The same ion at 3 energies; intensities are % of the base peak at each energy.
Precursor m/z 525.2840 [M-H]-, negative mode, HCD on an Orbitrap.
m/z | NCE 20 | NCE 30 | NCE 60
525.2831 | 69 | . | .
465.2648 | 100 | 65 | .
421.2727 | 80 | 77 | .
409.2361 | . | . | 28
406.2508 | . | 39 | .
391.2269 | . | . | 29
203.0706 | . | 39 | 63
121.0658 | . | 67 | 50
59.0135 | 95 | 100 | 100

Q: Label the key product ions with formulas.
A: 421.2727 C28H37O3-; 409.2361 C26H33O4-; 406.2508 C27H34O3-; 391.2269 C26H31O3-; 203.0706 C12H11O3-; 121.0658 C8H9O-; 59.0135 C2H3O2-
Q: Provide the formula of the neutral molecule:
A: C31H42O7
Q: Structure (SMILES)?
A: C1CC2C3(C)C=CC(=O)C(C)C3C(O)C(=O)C2(C)C2(C)CC(OC(C)=O)C(=C(CCC=C(C)C)C(=O)O)C12
Q: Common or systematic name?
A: Helvolinic acid
